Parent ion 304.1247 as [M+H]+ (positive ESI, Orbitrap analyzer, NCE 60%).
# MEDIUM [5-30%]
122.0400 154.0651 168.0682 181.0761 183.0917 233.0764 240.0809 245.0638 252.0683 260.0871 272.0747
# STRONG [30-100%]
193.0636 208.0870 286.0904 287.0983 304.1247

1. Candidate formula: C19H14FN3
2. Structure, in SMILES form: Cc1ccc(-c2cc(-c3ccc(F)cc3)nc(N)c2C#N)cc1
3. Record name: 2-amino-6-(4-fluorophenyl)-4-(4-methylphenyl)nicotinonitrile
